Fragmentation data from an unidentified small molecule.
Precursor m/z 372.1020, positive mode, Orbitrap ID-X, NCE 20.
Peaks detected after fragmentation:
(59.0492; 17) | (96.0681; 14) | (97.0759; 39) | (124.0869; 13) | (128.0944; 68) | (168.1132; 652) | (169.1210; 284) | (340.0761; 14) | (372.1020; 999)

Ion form [M+H]+; neutral M computed as 372.1020 - 1.0073 = 371.0947.
Mass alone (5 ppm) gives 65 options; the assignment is C15H18FN3O5S, error -1.1 ppm, RDBE 8.
Interpretation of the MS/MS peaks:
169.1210 C8H15N3O+, loss of C7H4FO4S
168.1132 C8H14N3O+, loss of C7H5FO4S
97.0759 C5H9N2+, loss of C10H10FNO5S
The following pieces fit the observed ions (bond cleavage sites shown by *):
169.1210 *Nc1c(C)nn(CCOC)c1C
168.1132 *Nc1c(C)nn(CCOC)c1C
97.0759 *c1c(C)nn(*)c1C
ID: COCCn1nc(C)c(NS(=O)(=O)c2ccc(C(=O)O)c(F)c2)c1C  FORMULA: C15H18FN3O5S
